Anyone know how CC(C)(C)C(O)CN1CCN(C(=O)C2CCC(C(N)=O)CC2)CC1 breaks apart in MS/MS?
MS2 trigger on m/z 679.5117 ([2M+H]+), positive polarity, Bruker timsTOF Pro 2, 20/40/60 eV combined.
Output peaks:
high [>30%]	340.259
mid [5-30%]	323.232
low [<5%]	187.182; 188.191; 253.158
CCS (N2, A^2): 275.4
